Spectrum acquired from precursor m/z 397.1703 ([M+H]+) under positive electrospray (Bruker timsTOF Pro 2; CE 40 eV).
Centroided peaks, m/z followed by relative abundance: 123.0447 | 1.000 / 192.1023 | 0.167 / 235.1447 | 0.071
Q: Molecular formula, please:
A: C21H24N4O2S
Q: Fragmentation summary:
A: 235.1447 C13H19N2O2+, 192.1023 C11H14NO2+, 123.0447 C7H7O2+
Q: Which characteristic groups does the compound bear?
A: amide; tertiary amine; benzene ring; piperidine; furan
Q: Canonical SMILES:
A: C(=O)(NC1CCN(Cc2nnc(-c3ccccc3)s2)CC1)c1cc(C)oc1C
